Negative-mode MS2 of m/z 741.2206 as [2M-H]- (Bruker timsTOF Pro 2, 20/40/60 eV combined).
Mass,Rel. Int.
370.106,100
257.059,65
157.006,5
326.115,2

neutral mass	371.1136
formula	C17H22ClNO6
fragments	370.106 C17H21ClNO6-; 157.006 C7H6ClO2-
smiles	COc1cc(C(=O)N2CCOCC2C(=O)O)cc(Cl)c1OCC(C)C
name	4-[3-chloro-5-methoxy-4-(2-methylpropoxy)benzoyl]morpholine-3-carboxylic acid
